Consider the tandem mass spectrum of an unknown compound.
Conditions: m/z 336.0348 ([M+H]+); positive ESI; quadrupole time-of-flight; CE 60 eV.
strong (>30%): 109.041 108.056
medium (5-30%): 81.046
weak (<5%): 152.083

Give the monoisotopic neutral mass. 335.0269. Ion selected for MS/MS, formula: C14H15BrN3O2+. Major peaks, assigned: 152.083 C7H10N3O+, 109.041 C5H5N2O+, 108.056 C5H6N3+, 81.046 C4H5N2+. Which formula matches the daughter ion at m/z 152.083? C7H10N3O+. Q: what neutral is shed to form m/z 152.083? C7H5BrO. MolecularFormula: C14H14BrN3O2. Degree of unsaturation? 9. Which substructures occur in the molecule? amide; benzene ring; imidazole; aryl bromide. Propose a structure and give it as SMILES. Cn1cnc(C(=O)N2CCOc3ccc(Br)cc3C2)c1.
